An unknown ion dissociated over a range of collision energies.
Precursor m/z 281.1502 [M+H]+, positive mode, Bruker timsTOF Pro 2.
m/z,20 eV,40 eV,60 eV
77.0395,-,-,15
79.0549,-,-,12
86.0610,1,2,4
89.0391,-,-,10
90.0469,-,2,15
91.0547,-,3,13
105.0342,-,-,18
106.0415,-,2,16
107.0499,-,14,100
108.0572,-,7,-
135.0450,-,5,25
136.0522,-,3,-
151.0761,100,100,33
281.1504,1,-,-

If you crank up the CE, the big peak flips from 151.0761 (C9H11O2+) to 107.0499 (C7H7O+).
Fragments: 151.0761 C9H11O2+, 135.0450 C8H7O2+, 107.0499 C7H7O+, 106.0415 C7H6O+, 105.0342 C7H5O+, 91.0547 C7H7+, 90.0469 C7H6+, 79.0549 C6H7+
Formula: C14H20N2O4
Smiles: c1(OC)cc(CNC(=O)C2CC(O)CN2)ccc1OC
